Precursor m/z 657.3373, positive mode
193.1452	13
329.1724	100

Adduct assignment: [2M+H]+. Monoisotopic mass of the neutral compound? 328.1648. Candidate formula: C16H20N6O2. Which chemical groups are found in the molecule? secondary amine; furan. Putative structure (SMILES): C1C(CNCc2nc(-c3ccco3)no2)CCc2nnc(CC)n21. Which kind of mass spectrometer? Bruker timsTOF Pro 2. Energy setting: 40 eV. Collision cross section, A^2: 244.9.
